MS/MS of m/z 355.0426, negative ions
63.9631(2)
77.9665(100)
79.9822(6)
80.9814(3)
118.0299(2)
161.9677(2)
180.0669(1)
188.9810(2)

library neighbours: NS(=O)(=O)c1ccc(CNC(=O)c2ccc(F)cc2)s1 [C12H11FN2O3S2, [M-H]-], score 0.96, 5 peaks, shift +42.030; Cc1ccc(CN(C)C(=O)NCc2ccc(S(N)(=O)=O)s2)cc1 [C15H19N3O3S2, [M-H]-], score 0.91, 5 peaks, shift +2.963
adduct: [M-H]-
neutral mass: 356.0501
formula: C14H16N2O5S2
fragments: 79.9822 H2NO2S-; 77.9665 NO2S-
rdbe: 8
smiles: COc1cc(OC)cc(C(=O)NCc2ccc(S(N)(=O)=O)s2)c1
instrument: Bruker timsTOF Pro 2
collision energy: 60 eV
ccs: 185.8
